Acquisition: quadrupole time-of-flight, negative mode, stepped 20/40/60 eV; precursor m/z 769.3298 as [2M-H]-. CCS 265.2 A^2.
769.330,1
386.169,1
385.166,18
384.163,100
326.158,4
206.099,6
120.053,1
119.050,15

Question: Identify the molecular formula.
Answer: C22H24FNO4
Question: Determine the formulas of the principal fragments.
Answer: 119.050 C8H7O-
Question: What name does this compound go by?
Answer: 2-[4-(1-{[1-(4-fluorophenyl)cyclopentyl]formamido}ethyl)phenoxy]acetic acid
Question: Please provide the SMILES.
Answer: c1(F)ccc(C2(C(=O)NC(C)c3ccc(OCC(=O)O)cc3)CCCC2)cc1
